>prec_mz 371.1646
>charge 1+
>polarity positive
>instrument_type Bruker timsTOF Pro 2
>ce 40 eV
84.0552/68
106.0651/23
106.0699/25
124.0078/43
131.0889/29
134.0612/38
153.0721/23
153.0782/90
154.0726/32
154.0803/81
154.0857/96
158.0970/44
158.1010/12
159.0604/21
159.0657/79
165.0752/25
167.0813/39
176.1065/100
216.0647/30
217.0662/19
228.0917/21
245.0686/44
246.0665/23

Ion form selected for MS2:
[M+H]+
Enter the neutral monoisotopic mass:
370.1562
Parent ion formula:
C17H27N2O5S+
MS2 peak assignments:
176.1065 C11H14NO+, 158.0970 C11H12N+, 134.0612 C8H8NO+, 106.0699 C4H12NS+, 106.0651 C7H8N+
Q: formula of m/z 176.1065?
C11H14NO+
Proposed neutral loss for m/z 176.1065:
C6H13NO4S
What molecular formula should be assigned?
C17H26N2O5S
What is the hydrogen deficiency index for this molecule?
6
Detected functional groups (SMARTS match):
carboxylic acid, methoxy, aniline nitrogen, sulfonamide, benzene ring, piperidine
Name:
2-[(4-{[(4-methoxypiperidin-1-yl)sulfonyl]amino}phenyl)methyl]butanoic acid
Please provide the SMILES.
C1CN(S(=O)(=O)Nc2ccc(CC(CC)C(=O)O)cc2)CCC1OC
